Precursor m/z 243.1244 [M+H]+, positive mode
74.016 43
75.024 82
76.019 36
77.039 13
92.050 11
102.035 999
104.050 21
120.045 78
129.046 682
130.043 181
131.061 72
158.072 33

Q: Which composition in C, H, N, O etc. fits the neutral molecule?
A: C13H14N4O
Q: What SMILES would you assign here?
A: O=C(CNc1cnc2ccccc2n1)NC1CC1
Q: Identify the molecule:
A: N-cyclopropyl-2-[(quinoxalin-2-yl)amino]acetamide
Q: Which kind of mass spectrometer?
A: Bruker timsTOF Pro 2
Q: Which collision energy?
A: 60 eV
Q: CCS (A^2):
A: 155.5
